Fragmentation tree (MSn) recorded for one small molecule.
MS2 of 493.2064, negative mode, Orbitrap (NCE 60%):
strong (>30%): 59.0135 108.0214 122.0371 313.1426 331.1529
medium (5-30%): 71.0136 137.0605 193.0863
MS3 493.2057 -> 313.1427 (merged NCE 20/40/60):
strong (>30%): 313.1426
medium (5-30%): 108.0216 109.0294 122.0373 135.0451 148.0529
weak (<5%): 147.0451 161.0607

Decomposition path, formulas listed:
C25H33O10- -(C6H12O6)-> C19H21O4-
adduct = [M-H]-
formula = C25H34O10
class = Phenylpropanoids and polyketides > Diarylheptanoids > Linear diarylheptanoids
np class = Shikimates and Phenylpropanoids; Diarylheptanoids
name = Rubranoside A
smiles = OCC1OC(OC(CCCCc2ccc(O)c(O)c2)CCc2ccc(O)c(O)c2)C(O)C(O)C1O
main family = Betulaceae
